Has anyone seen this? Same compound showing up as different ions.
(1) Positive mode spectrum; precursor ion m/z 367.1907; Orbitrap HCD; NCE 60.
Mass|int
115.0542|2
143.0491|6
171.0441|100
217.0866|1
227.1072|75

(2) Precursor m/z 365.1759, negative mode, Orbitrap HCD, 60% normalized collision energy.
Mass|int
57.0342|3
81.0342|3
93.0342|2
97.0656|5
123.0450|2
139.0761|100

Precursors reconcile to 366.1834 from 367.1907 as [M+H]+, 366.1832 from 365.1759 as [M-H]-.
formula: C23H26O4
fragments: from the [M+H]+ precursor, 227.1072 C15H15O2+, 171.0441 C11H7O2+, 143.0491 C10H7O+
class: Benzopyrans / 1-benzopyrans
smiles: c12ccccc1OC1=C(C(=O)CC(C)(C)C1)C2C1C(=O)CC(C)(C)CC1=O
